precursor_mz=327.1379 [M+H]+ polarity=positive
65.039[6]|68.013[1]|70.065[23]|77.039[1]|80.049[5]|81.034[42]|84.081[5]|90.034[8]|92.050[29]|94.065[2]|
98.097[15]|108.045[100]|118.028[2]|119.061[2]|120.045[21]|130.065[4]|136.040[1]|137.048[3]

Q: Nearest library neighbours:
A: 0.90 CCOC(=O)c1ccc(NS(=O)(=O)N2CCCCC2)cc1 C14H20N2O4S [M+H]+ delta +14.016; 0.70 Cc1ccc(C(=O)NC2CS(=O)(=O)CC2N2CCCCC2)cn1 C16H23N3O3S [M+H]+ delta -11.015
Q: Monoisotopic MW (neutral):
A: 326.1300
Q: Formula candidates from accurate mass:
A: C15H22N2O4S (+1.8 ppm), C13H24F2N2OS2 (+2.5 ppm), C19H14N6 (+8.1 ppm); 53 CHNOPSFCl formulas within 10 ppm
Q: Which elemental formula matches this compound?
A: C15H22N2O4S
Q: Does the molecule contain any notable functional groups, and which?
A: ester; aniline nitrogen; sulfonamide; benzene ring
Q: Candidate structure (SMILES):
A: CCOC(=O)c1ccc(NS(=O)(=O)N2CCCCCC2)cc1
Q: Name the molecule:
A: ethyl 4-[(azepane-1-sulfonyl)amino]benzoate
Q: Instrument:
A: Bruker timsTOF Pro 2
Q: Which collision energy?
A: 60 eV
Q: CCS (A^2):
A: 178.1
